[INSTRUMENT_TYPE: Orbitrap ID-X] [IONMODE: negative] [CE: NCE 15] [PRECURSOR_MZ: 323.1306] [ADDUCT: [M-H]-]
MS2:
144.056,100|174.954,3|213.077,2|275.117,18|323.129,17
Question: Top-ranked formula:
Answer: C18H17FN4O
Question: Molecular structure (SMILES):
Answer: C(CNC(=O)c1cccc(C)c1F)n1cc(-c2ccccc2)nn1
